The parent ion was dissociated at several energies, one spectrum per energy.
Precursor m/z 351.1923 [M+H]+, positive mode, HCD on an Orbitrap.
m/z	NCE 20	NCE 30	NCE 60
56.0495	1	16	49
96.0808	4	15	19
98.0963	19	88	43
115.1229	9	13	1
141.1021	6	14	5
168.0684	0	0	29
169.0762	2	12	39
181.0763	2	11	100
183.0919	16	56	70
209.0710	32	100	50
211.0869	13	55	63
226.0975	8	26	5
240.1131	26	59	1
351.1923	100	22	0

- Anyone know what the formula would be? C19H22N6O
- Identify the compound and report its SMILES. CC1(CN)CCN(C(=O)c2nnn(-c3ccc4ncccc4c3)c2C)C1
